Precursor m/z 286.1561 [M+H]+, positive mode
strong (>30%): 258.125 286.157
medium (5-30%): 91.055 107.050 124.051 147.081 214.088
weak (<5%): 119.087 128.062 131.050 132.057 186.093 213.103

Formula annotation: C16H19N3O2
Degrees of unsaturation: 9
Putative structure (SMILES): n1cnc(OCC)cc1N1CCc2ccc(O)cc2CC1
Instrument: Bruker timsTOF Pro 2
Energy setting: stepped 20/40/60 eV
